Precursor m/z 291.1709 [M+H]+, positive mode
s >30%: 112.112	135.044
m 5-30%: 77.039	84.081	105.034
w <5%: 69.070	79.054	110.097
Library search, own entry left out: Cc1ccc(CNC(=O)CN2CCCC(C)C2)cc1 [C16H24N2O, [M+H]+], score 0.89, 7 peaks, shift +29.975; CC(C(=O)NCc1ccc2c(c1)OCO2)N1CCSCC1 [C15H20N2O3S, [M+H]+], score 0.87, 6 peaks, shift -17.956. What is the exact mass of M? 290.1630. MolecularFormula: C16H22N2O3. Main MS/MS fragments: 135.044 C8H7O2+; 112.112 C7H14N+; 105.034 C7H5O+; 84.081 C5H10N+; 79.054 C6H7+; 77.039 C6H5+; 69.070 C5H9+. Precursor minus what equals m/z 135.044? C8H16N2O. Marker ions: 135.044 = methylenedioxybenzyl or methoxybenzoyl; 84.081 = tetrahydropyridinium (piperidine type); 77.039 = phenyl. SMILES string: CC(C(=O)NCc1ccc2c(c1)OCO2)N1CCCCC1. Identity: N-[(1,3-dioxaindan-5-yl)methyl]-2-(piperidin-1-yl)propanamide. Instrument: Bruker timsTOF Pro 2. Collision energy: 60 eV. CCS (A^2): 173.3.
